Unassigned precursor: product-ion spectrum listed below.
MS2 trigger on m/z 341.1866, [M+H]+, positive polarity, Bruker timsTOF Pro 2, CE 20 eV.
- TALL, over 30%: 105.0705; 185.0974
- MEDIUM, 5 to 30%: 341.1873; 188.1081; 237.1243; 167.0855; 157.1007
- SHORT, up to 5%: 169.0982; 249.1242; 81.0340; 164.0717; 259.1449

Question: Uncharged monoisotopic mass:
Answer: 340.1787
Question: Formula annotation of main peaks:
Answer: 237.1243 C12H17N2O3+; 188.1081 C12H14NO+; 105.0705 C8H9+
Question: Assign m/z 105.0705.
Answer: C8H9+
Question: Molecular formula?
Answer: C20H24N2O3
Question: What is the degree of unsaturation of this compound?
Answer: 10
Question: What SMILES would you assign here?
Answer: CCN(Cc1ccoc1)C(=O)C1CCC(=O)N1Cc1ccc(C)cc1
Question: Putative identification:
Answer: N-ethyl-N-[(furan-3-yl)methyl]-1-[(4-methylphenyl)methyl]-5-oxopyrrolidine-2-carboxamide
